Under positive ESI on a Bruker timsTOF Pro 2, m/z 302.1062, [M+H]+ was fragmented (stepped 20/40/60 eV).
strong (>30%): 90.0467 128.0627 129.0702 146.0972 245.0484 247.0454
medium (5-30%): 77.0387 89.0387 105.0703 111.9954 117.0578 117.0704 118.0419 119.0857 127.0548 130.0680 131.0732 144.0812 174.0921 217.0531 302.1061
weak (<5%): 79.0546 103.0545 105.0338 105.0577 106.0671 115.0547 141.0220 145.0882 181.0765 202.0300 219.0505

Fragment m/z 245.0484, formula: C13H10ClN2O+
Molecular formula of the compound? C16H16ClN3O
Number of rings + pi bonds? 10
Detected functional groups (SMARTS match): amide, benzene ring, pyridine, aryl chloride
Best-matching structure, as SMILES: O=C(NC1CC1)c1ccc(CNc2ccc(Cl)cn2)cc1
